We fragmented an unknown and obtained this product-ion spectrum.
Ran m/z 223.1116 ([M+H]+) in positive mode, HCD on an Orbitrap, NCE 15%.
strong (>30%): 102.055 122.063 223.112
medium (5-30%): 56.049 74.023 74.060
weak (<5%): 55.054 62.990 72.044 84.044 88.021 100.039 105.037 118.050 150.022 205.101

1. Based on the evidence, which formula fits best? C8H18N2O3S
2. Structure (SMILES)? CCCCS(=N)(=O)CCC(N)C(=O)O
